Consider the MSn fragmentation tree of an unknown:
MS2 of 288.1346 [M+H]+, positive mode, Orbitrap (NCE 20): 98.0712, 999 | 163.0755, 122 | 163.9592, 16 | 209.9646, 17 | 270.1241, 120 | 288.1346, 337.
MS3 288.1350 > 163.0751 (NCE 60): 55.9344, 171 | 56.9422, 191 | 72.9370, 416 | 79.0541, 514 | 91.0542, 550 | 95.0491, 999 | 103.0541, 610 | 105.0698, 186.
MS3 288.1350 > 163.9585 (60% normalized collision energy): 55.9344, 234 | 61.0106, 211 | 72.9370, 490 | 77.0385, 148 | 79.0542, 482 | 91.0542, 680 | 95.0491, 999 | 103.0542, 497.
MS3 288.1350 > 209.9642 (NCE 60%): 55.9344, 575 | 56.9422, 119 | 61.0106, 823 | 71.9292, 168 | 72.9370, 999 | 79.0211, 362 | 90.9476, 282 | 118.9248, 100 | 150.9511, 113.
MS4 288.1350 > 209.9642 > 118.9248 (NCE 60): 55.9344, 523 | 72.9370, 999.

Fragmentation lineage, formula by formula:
C15H18N3O3+ -(C5H7N3O)-> C10H11O2+
Q: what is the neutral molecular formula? C15H17N3O3. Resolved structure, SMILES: COc1ccc2c(c1)CC(C(=O)Nc1cc(C)[nH]n1)CO2.
